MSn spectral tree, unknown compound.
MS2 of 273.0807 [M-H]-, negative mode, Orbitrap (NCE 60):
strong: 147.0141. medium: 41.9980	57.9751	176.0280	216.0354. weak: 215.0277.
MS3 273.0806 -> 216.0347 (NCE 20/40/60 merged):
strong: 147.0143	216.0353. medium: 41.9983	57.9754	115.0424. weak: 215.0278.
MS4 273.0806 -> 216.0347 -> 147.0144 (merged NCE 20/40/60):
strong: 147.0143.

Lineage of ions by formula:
C13H13N4OS- -(C2H5N2)-> C11H8N2OS-
Question: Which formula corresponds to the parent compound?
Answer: C13H14N4OS
Question: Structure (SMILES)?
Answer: O=C(Nc1snnc1-c1ccccc1)C1CCCN1
